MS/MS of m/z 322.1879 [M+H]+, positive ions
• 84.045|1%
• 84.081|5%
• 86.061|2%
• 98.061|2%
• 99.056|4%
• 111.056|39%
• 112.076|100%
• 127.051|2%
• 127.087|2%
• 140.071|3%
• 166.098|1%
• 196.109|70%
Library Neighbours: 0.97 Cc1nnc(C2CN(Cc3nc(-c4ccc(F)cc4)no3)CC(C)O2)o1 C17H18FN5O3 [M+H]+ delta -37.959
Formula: C15H23N5O3
Fragments: 196.109 C9H14N3O2+, 112.076 C6H10NO+, 111.056 C5H7N2O+
Rdbe: 7
Smiles: Cc1nnc(C2CN(Cc3nc(CC(C)C)no3)CC(C)O2)o1
Instrument: Bruker timsTOF Pro 2
Collision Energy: 40 eV
Ccs: 172.3
